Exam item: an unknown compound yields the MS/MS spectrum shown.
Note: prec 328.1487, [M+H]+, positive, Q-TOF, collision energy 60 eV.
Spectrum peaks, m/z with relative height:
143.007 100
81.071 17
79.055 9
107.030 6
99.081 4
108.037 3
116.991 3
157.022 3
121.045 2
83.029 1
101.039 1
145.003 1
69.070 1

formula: C17H23ClFNO2
smiles: CC1(C(=O)NCC(C)(C)c2ccc(F)cc2Cl)CCOCC1
